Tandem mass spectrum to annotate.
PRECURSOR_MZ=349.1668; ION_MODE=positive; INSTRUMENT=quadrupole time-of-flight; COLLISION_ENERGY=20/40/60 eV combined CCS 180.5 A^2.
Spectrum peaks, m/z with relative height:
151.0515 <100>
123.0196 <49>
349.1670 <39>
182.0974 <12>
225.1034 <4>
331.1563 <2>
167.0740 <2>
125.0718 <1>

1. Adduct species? [M+H]+
2. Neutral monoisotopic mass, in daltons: 348.1586
3. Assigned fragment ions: 182.0974 C13H12N+; 151.0515 C7H7N2O2+; 123.0196 C5H3N2O2+
4. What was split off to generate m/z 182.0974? C7H9N3O2
5. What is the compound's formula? C20H20N4O2
6. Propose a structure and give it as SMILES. O=C(NC(Cc1ccccc1)c1ccccn1)c1cnn2c1OCCC2
7. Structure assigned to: N-[2-phenyl-1-(pyridin-2-yl)ethyl]-5H,6H,7H-pyrazolo[3,2-b][1,3]oxazine-3-carboxamide
